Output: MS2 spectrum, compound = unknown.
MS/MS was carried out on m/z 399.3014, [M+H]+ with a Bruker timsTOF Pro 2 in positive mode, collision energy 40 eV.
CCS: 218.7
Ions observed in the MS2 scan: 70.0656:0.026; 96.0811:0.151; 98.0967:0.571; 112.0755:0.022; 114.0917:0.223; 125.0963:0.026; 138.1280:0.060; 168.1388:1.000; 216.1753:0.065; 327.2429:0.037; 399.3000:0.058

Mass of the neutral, [M+H]+ basis: 399.3014 - 1.0073 = 398.2941 Da
Formula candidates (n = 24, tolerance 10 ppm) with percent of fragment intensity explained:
C22H39FN2O3 -0.9 ppm, 95%
C25H38N2O2 +2.0 ppm, 100%
C18H35FN8O +5.9 ppm, 100%
C22H42N2O2S -6.5 ppm, 95%
C21H34N8 +8.7 ppm, 42%
Tied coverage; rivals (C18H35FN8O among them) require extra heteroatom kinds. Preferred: C25H38N2O2, +2.0 ppm, RDBE 8.
Subformula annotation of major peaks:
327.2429 C21H31N2O+, loss of C4H8O
216.1753 C15H22N+, loss of C10H17NO2
168.1388 C10H18NO+, loss of C15H21NO
138.1280 C9H16N+, loss of C16H23NO2
114.0917 C6H12NO+, loss of C19H27NO
98.0967 C6H12N+, loss of C19H27NO2
96.0811 C6H10N+, loss of C19H29NO2
All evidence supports C25H38N2O2 with the connectivity C1CC(OC2CCC2)CCN1CC(=O)N1CCC(CCc2ccc(C)cc2)CC1.
